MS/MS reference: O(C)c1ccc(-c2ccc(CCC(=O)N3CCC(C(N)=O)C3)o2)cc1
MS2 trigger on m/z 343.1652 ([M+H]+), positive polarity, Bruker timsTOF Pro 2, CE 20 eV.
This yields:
large [above 30% of base peak]: 115.0870, 187.0759, 201.0913, 229.0865, 343.1657. medium [5-30%]: 98.0602, 135.0444. small [below 5%]: 86.0599, 113.0711.
